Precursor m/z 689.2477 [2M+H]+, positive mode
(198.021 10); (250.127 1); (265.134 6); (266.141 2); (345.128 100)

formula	C18H20N2O3S
smiles	CC1CCN(C(=O)c2cccc(NS(C)(=O)=O)c2)c2ccccc21
instrument	Bruker timsTOF Pro 2
collision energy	stepped 20/40/60 eV
ccs	237.3
